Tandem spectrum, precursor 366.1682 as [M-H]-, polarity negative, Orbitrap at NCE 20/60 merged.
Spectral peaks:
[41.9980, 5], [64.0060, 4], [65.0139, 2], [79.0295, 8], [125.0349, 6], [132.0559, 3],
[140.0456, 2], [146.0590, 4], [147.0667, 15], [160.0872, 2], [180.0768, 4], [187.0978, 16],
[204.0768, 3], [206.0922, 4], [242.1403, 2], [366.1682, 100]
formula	C18H21N7O2
smiles	Cc1cc2c(N3CC4CN(c5cc(=O)n(C)c(=O)[nH]5)CC4C3)nccn2n1
